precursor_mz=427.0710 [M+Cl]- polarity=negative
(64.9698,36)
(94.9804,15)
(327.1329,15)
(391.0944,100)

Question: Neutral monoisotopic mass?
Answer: 392.1018
Question: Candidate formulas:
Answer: C16H19F3N2O4S (-0.4 ppm), C17H20F3O5P (+4.0 ppm), C14H24F3O5PS (-4.6 ppm), C14H19ClF2N6OS (+4.7 ppm); 97 CHNOPSFCl formulas within 5 ppm
Question: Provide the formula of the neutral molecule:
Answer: C16H19F3N2O4S
Question: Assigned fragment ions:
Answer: 391.0944 C16H18F3N2O4S-, 327.1329 C16H18F3N2O2-, 64.9698 HO2S-
Question: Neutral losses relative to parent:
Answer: ClH (hydrogen chloride) to 391.0944
Question: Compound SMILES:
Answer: O=C(NCc1ccc(OCC(F)(F)F)nc1)C1CC12CCS(=O)(=O)CC2
Question: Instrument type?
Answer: Orbitrap ID-X
Question: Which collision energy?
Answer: NCE 30
